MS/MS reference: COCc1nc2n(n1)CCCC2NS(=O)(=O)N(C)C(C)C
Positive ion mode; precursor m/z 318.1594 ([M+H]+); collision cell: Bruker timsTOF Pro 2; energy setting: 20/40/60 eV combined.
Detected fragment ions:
74.0972 (6%) C4H12N+ | 107.0734 (4%) | 135.0798 (13%) | 136.0870 (8%) C7H10N3+ | 149.0829 (4%) C7H9N4+ | 150.0903 (2%) | 166.0982 (8%) C8H12N3O+ | 213.0447 (100%) C7H9N4O2S+ | 215.0609 (5%) C7H11N4O2S+ | 231.0555 (2%) C7H11N4O3S+ | 245.0710 (76%) C8H13N4O3S+ | 318.1605 (22%) C12H24N5O3S+
